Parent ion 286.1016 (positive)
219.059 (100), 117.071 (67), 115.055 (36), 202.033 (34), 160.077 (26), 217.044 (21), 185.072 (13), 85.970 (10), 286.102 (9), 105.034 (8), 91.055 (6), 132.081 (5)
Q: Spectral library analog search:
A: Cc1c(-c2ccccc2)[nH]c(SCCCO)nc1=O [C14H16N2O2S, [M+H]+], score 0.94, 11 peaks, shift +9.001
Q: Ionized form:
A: [M+H]+
Q: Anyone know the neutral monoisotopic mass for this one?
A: 285.0936
Q: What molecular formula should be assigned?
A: C15H15N3OS
Q: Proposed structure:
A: Cc1c(-c2ccccc2)[nH]c(SCCCC#N)nc1=O
Q: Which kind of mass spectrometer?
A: Bruker timsTOF Pro 2
Q: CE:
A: 40 eV
Q: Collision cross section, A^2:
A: 163.9
